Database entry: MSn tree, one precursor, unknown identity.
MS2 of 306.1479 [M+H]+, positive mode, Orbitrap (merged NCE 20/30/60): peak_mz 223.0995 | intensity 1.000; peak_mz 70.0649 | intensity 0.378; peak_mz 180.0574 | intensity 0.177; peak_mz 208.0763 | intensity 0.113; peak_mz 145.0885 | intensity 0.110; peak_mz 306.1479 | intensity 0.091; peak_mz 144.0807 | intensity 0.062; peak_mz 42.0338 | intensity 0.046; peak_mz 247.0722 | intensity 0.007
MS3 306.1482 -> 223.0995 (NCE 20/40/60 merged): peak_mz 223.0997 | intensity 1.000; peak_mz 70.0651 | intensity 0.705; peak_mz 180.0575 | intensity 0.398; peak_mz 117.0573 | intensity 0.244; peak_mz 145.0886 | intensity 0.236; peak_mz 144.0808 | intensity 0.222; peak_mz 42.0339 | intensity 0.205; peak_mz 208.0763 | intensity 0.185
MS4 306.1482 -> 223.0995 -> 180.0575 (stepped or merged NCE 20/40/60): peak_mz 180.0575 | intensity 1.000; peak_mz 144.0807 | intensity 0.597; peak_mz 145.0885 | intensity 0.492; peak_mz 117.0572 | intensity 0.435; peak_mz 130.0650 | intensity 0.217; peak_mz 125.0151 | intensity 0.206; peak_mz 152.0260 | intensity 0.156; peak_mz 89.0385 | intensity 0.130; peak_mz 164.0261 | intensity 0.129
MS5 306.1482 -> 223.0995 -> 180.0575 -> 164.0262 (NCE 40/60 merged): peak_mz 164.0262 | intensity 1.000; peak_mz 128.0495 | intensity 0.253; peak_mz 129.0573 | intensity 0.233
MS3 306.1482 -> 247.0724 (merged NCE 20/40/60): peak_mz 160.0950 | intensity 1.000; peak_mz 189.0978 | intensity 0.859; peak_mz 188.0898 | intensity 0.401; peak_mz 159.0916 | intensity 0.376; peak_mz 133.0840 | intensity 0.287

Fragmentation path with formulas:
C15H21ClN5+ -(C3H5N3)-> C12H16ClN2+ -(C2H5N)-> C10H11ClN+ -(CH4)-> C9H7ClN+
- Anyone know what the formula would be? C15H20ClN5
- Suggested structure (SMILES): Cc1ccc(Cl)cc1N1CCN(Cc2nncn2C)CC1
